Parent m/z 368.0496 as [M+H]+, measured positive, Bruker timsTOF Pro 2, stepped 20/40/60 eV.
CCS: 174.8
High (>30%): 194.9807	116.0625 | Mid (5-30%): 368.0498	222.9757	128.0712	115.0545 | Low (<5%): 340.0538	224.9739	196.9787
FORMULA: C16H18BrNO4
SMILES: O=C(O)CC1CN(C(=O)C2(c3ccc(Br)cc3)CC2)CCO1
